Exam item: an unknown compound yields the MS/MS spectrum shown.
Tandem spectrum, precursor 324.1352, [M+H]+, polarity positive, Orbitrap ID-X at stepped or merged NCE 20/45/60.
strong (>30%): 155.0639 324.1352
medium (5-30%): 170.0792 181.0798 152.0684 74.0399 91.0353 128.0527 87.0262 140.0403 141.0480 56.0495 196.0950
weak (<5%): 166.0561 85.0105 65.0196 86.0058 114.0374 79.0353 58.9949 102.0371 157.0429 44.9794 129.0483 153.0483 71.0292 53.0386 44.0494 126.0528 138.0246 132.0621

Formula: C13H20F3N3OS
Rdbe: 4
Smiles: CCc1cnc(N2CCN(CC(C)(O)C(F)(F)F)CC2)s1
